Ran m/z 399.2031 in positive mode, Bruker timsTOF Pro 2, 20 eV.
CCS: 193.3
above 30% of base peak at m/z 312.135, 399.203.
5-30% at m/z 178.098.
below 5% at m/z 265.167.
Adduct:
[M+H]+
How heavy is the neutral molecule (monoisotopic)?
398.1954
Possible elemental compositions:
C21H26N4O4 (+1.1 ppm), C20H31ClN2O4 (-3.5 ppm), C15H28F2N4O6 (-4.7 ppm); 87 CHNOPSFCl formulas within 10 ppm
MolecularFormula:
C21H26N4O4
Major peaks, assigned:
312.135 C17H18N3O3+, 265.167 C13H21N4O2+, 178.098 C9H12N3O+
Total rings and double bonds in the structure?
11
Identify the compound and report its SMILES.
Cc1cccc(C(=O)NCC2CCn3ncc(C(=O)N4CCOCC4)c3C2)c1O
